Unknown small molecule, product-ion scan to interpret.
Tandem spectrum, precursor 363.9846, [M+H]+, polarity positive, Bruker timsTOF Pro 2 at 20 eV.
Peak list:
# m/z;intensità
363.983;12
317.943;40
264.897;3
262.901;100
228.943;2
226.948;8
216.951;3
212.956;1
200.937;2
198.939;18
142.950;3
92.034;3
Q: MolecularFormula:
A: C12H14BrNO5S
Q: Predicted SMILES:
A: CCOC1CN(S(=O)(=O)c2ccc(C(=O)O)c(Br)c2)C1
Q: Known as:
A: 2-bromo-4-[(3-ethoxyazetidin-1-yl)sulfonyl]benzoic acid
